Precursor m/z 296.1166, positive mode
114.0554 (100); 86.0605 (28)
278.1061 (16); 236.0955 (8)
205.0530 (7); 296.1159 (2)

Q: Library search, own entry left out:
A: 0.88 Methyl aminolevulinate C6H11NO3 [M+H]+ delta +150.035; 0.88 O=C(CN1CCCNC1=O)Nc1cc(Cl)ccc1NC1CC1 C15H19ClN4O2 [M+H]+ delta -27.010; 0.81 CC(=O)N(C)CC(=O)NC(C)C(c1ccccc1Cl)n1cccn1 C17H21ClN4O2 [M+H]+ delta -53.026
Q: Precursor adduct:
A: [M+H]+
Q: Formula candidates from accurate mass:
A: C14H18ClN3O2 (+1.9 ppm), C13H18N3O3P (+2.5 ppm), C12H22FNO2S2 (+5.8 ppm), C7H15ClFN9O (+7.2 ppm), C9H18FN5O3S (-7.2 ppm); 31 CHNOPSFCl formulas within 10 ppm
Q: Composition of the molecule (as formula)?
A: C14H18ClN3O2
Q: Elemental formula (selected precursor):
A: C14H19ClN3O2+
Q: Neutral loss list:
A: H2O (water) to 278.1061
Q: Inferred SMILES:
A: CC(=O)N(C)CC(=O)Nc1cc(Cl)ccc1NC1CC1
Q: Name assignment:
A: N-[5-chloro-2-(cyclopropylamino)phenyl]-2-(N-methylacetamido)acetamide
Q: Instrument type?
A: Bruker timsTOF Pro 2
Q: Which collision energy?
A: 20 eV
Q: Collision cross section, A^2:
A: 165.6
